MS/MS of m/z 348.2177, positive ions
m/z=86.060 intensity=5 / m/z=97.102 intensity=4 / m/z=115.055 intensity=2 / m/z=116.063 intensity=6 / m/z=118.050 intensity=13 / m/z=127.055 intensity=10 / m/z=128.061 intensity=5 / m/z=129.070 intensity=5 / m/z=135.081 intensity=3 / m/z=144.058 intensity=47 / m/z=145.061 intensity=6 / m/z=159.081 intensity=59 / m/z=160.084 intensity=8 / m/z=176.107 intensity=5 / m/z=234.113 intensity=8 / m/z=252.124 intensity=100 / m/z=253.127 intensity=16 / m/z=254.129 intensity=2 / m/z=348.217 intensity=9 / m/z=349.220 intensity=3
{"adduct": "[M+H]+", "formula": "C20H29NO4", "fragments": "252.124 C13H18NO4+, 234.113 C13H16NO3+, 176.107 C11H14NO+, 159.081 C11H11O+, 144.058 C10H8O+, 127.055 C10H7+, 118.050 C4H8NO3+, 116.063 C9H8+", "smiles": "COc1cccc(C2CC(O)CN2C(=O)COC2CCC(C)CC2)c1", "instrument": "Bruker timsTOF Pro 2", "collision_energy": "stepped 20/40/60 eV", "ccs": "187.6"}
